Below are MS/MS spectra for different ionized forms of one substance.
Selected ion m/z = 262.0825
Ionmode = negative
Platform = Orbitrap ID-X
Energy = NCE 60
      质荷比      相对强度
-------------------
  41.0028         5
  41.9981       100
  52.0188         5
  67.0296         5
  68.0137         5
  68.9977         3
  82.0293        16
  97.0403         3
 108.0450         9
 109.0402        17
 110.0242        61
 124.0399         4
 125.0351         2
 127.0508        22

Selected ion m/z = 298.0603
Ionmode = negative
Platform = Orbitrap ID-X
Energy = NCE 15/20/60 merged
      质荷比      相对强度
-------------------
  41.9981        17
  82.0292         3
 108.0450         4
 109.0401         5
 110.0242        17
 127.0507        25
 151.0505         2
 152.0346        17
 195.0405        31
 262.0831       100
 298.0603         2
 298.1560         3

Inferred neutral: 263.0898 from 262.0825 as [M-H]-, 263.0909 from 298.0603 as [M+Cl]-
Question: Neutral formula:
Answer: C12H13N3O4
Question: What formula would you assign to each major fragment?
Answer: from the [M+Cl]- precursor, 262.0831 C12H12N3O4-, 127.0507 C5H7N2O2-, 110.0242 C5H4NO2-, 109.0401 C5H5N2O-, 41.9981 CNO-
Question: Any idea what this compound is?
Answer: 3-cyclopropyl-N-(2,6-dioxopiperidin-3-yl)-1,2-oxazole-4-carboxamide
Question: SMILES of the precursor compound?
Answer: O=C1CCC(NC(=O)c2conc2C2CC2)C(=O)N1
